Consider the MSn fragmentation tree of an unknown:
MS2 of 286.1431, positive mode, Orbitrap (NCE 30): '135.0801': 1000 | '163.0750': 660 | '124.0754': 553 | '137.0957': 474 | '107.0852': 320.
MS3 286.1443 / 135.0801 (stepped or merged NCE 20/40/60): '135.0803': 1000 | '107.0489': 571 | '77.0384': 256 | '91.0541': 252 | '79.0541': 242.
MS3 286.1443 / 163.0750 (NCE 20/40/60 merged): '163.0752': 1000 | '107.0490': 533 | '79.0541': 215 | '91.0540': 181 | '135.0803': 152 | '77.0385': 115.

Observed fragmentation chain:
C17H20NO3+, minus C8H9NO2 gives C9H11O+
C17H20NO3+, minus C7H9NO gives C10H11O2+
1. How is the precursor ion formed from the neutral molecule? [M+H-H2O]+
2. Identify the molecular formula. C17H21NO4
3. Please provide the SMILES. COc1ccc(NC(=O)C2CC(=O)OC23CCCCC3)cc1
